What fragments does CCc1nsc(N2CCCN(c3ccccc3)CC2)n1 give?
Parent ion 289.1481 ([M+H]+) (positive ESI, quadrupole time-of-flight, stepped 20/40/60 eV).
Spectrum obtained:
strong (>30%): 289.149 [C15H21N4S+]
medium (5-30%): 77.039 [C6H5+] 88.022 106.066 [C7H8N+] 115.033 [C4H7N2S+] 117.058 [C8H7N+] 120.081 [C8H10N+] 132.081 [C9H10N+] 134.097 [C9H12N+] 142.044 [C5H8N3S+] 156.059 [C6H10N3S+] 170.075 [C7H12N3S+] 175.124 [C11H15N2+] 189.049
weak (<5%): 87.001 [C2H3N2S+] 101.017 [C3H5N2S+]
